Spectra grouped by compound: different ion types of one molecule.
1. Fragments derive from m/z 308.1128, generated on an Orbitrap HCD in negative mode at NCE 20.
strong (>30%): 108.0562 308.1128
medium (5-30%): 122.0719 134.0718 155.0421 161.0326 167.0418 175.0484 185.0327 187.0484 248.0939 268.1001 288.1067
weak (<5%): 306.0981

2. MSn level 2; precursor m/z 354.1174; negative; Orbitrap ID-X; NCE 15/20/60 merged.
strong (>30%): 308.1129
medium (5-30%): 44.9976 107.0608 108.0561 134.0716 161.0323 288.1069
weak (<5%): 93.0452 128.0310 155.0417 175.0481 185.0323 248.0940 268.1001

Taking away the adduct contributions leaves 309.1201 from 308.1128 as [M-H]-; 309.1192 from 354.1174 as [M+HCOO]-.
Question: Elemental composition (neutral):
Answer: C14H14F3N5
Question: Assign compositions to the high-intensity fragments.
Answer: from the [M-H]- precursor, 288.1067 C14H12F2N5-; 268.1001 C14H11FN5-; 161.0326 C6H4F3N2-; 134.0718 C7H8N3-; 108.0562 C5H6N3-
Question: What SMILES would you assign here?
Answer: Cc1cc(NC2CN(c3cc(C(F)(F)F)ccn3)C2)ncn1
